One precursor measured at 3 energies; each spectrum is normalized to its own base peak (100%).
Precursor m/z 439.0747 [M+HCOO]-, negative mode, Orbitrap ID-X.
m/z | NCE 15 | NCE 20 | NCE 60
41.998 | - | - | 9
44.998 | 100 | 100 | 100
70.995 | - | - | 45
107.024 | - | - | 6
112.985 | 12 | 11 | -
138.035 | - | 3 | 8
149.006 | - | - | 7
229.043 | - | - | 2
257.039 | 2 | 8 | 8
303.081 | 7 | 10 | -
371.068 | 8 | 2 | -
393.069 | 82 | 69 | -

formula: C19H14F4N2OS
smiles: O=C(NCCc1csc(-c2ccc(C(F)(F)F)cc2)n1)c1ccc(F)cc1
